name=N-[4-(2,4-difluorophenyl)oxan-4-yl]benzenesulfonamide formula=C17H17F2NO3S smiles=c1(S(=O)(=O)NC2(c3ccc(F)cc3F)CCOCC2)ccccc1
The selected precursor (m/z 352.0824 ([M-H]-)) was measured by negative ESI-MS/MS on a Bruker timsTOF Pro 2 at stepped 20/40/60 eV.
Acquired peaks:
73.0074[22] (C6H-)
91.0545[57]
93.0139[251] (C6H2F-)
113.0202[178] (C6H3F2-)
141.0010[28] (C6H5O2S-)
144.0817[23]
208.0440[582] (C10H10NO2S-)
238.0541[143] (C11H12NO3S-)
352.0833[999] (C17H16F2NO3S-)
